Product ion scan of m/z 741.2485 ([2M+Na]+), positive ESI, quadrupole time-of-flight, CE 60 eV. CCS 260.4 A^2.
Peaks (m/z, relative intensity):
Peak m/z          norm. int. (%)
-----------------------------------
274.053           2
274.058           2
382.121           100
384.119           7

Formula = C18H21N3O3S
Precursor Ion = C36H42N6NaO6S2+
Smiles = COc1csc(C(=O)N2CCCC(C(=O)Nc3ccc(C)cn3)C2)c1
